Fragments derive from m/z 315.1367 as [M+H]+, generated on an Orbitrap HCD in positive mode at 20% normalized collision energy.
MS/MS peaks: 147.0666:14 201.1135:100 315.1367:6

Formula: C15H15FN6O. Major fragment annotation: 201.1135 C11H13N4+; 147.0666 C7H7N4+. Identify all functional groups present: piperidine, pyrazole, pyrimidine, aryl fluoride. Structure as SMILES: Fc1cnc(OC2CCN(c3nccn4nccc34)CC2)nc1.
